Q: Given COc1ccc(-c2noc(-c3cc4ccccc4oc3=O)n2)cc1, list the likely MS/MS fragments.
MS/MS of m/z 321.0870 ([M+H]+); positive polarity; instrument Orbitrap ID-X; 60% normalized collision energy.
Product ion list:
s (>30%):
191.034
m (5-30%):
89.038, 119.049, 129.045, 145.028, 173.023
w (<5%):
91.054, 101.039, 129.033
